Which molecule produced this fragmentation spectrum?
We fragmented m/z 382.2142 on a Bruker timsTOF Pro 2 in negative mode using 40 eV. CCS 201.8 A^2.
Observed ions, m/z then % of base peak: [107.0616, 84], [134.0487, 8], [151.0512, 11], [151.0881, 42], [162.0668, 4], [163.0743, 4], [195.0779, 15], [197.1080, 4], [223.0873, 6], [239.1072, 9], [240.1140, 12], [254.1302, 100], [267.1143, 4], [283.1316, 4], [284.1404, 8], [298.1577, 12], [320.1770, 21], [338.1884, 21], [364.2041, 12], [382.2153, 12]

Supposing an [M-H]- ion, M works out to 382.2142 + 1.0073 = 383.2215 Da.
Accurate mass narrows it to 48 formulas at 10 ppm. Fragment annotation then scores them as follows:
C13H31FN7O3P +1.2 ppm, 81%
C22H29N3O3 +1.5 ppm, 100%
C12H27F2N9O3 +2.6 ppm, 89%
C18H25N9O +8.5 ppm, 96%
Best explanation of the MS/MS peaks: C22H29N3O3 (+1.5 ppm, RDBE 10).
Annotated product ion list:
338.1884 C20H24N3O2-, loss of C2H4O
320.1770 C20H22N3O-, loss of C2H6O2
254.1302 C15H16N3O-, loss of C7H12O2
151.0881 C8H11N2O-, loss of C14H17NO2
107.0616 C6H7N2-, loss of C16H21NO3
Substructure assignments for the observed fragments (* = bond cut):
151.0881 *c1n[nH]c2c1CC(C)OC2C
Best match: CC1Cc2c(C(=O)N(Cc3ccccc3)CC3(O)CCCC3)n[nH]c2C(C)O1 [C22H29N3O3]
